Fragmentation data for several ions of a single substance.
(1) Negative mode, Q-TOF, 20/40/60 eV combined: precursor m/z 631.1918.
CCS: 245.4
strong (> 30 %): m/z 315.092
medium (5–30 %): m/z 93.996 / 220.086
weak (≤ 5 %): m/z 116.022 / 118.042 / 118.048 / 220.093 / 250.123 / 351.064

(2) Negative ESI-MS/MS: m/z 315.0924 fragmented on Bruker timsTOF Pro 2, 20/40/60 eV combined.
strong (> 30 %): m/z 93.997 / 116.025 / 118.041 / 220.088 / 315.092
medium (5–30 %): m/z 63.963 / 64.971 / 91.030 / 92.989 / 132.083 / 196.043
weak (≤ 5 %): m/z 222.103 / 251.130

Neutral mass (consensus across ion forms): 316.0995 from 631.1918 as [2M-H]-, 316.0997 from 315.0924 as [M-H]-
Formula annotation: C15H16N4O2S
Product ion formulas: from the [2M-H]- precursor, 315.092 C15H15N4O2S-, 118.042 C6H4N3-, 93.996 CH4NO2S-
Structural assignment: C(c1ccc(CNc2ccc(C#N)cn2)cc1)S(=O)(=O)NC
